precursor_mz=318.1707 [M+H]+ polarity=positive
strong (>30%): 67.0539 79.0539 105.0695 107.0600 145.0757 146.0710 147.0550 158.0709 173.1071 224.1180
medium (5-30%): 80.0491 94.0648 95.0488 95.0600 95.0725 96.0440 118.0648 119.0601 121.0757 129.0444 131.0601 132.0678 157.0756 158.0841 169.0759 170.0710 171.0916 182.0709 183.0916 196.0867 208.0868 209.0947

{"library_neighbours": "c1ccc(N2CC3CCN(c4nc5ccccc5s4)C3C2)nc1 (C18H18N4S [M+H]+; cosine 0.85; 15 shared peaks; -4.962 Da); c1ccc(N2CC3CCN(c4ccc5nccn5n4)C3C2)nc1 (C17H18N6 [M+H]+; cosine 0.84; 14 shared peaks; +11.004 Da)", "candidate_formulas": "C10H25ClFN5O3 (+1.3 ppm), C11H20F5N5 (-1.5 ppm), C9H25FN5O4P (+1.9 ppm), C19H19N5 (-2.0 ppm); 14 CHNOPSFCl formulas within 5 ppm", "formula": "C19H19N5", "fragments": "224.1180 C14H14N3+, 173.1071 C11H13N2+, 158.0709 C9H8N3+, 146.0710 C8H8N3+, 145.0757 C9H9N2+, 107.0600 C6H7N2+, 79.0539 C6H7+, 67.0539 C5H7+", "name": "2-[5-(pyridin-2-yl)-octahydropyrrolo[3,4-b]pyrrol-1-yl]quinoxaline", "smiles": "C1C2CCN(c3cnc4ccccc4n3)C2CN1c1ccccn1", "instrument": "Orbitrap ID-X", "collision_energy": "60% (normalized)"}
